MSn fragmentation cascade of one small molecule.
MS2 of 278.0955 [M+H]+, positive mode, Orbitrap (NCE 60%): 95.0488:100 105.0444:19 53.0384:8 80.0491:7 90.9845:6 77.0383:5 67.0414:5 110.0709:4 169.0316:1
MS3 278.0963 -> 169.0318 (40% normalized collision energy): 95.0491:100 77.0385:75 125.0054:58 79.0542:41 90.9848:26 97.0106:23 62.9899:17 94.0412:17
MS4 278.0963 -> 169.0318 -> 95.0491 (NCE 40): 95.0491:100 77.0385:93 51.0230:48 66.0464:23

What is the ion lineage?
C13H16N3O2S+ -(C5H7N3)-> C8H9O2S+
What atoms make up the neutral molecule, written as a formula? C13H15N3O2S. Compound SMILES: O=S(=O)(CCn1cc(C2CC2)nn1)c1ccccc1.
